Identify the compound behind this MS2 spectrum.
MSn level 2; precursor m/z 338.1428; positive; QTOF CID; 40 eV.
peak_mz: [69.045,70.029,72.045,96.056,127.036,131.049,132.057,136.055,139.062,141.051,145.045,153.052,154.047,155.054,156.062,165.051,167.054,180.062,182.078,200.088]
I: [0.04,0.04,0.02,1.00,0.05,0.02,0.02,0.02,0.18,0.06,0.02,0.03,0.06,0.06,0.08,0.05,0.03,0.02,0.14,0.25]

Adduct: [M+H]+
Formula: C15H17F2N5O2
Rdbe: 9
Groups: urea; benzene ring; morpholine; aryl fluoride
Smiles: Cn1cnc(CNC(=O)N2CCOC(c3ccc(F)c(F)c3)C2)n1
Name: 2-(3,4-difluorophenyl)-N-[(1-methyl-1H-1,2,4-triazol-3-yl)methyl]morpholine-4-carboxamide
